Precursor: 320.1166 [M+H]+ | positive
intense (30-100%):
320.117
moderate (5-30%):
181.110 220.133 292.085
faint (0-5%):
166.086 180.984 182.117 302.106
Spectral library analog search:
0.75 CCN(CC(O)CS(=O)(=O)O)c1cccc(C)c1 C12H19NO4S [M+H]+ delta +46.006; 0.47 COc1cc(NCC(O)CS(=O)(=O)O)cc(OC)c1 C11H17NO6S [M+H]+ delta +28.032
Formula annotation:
C13H21NO6S
Assigned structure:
CCN(CC(O)CS(=O)(=O)O)c1cc(OC)cc(OC)c1
Name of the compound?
DAOS
Instrument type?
Orbitrap ID-X
Collision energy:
20% (normalized)
